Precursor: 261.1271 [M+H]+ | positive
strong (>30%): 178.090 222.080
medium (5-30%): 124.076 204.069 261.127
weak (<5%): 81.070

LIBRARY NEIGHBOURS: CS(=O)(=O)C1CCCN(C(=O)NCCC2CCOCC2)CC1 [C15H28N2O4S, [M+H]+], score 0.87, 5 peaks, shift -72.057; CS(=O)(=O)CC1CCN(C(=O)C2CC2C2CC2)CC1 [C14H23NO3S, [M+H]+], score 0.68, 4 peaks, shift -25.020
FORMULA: C11H20N2O3S
PRECURSOR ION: C11H21N2O3S+
FRAGMENTS: 204.069 C8H14NO3S+; 178.090 C7H16NO2S+; 124.076 C7H10NO+; 81.070 C6H9+
SMILES: N(C(=O)N1CCCC(CS(C)(=O)=O)C1)C1CC1
INSTRUMENT: Orbitrap ID-X
COLLISION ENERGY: NCE 15
